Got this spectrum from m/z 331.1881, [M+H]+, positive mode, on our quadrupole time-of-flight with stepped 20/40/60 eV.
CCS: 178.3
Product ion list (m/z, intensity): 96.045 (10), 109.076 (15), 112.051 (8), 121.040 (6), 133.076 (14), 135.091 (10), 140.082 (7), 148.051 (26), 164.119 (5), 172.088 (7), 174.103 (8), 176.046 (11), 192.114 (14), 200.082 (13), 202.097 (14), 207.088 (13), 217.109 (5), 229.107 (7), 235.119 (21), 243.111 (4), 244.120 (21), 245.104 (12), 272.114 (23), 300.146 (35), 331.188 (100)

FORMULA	C16H22N6O2
SMILES	CCOc1cc(NC2CC(=O)N(C)C2c2cnn(C)c2C)ncn1
